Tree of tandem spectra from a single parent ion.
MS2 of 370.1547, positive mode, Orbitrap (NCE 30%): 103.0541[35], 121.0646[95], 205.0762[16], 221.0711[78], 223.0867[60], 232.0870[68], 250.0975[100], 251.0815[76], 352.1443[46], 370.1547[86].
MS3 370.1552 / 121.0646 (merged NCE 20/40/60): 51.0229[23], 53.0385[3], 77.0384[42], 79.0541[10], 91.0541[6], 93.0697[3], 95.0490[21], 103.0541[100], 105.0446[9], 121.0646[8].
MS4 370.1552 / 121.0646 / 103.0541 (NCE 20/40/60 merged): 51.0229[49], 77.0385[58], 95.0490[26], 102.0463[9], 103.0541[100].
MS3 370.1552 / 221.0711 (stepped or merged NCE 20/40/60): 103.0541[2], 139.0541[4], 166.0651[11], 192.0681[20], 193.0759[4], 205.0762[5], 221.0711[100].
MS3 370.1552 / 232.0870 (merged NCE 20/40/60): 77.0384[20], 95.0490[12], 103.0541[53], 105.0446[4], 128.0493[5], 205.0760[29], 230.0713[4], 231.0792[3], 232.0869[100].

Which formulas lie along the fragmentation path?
C23H20N3O2+, minus C15H11N3O gives C8H9O+, minus H2O gives C8H7+
C23H20N3O2+, minus C9H11NO gives C14H9N2O+
C23H20N3O2+, minus C8H10O2 gives C15H10N3+
{"adduct": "[M+H]+", "formula": "C23H19N3O2", "smiles": "c1ccc(C2COC(c3cccc(C4=NC(c5ccccc5)CO4)n3)=N2)cc1"}
